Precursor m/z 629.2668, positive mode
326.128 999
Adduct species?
[2M+Na]+
Which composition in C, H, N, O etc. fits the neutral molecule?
C16H18FN3O2
Which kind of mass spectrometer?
Bruker timsTOF Pro 2
Energy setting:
20 eV
Collision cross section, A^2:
254.1
